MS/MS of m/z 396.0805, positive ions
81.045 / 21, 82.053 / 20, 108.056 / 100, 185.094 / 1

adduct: [M+H]+
neutral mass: 395.0722
candidate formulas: C10H20F2N3O7PS (+1.2 ppm), C15H17N5O4S2 (+2.6 ppm), C10H24Cl2N5O3PS (+4.5 ppm), C20H14F5NS (-8.8 ppm); 186 CHNOPSFCl formulas within 10 ppm
formula: C15H17N5O4S2
groups: nitrile, sulfonamide, benzene ring, pyrazole
smiles: CC(C#N)CNS(=O)(=O)c1ccc(S(=O)(=O)N2CCn3nccc32)cc1
instrument: Bruker timsTOF Pro 2
collision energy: 60 eV
ccs: 182.3
